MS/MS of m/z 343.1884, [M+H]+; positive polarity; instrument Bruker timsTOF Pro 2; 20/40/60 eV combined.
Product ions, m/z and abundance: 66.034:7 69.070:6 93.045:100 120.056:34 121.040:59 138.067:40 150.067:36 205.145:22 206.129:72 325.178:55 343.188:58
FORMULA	C17H22N6O2
SMILES	Cc1cnc(C(=O)NCC(NC(=O)c2cnc(C)cn2)C(C)C)cn1
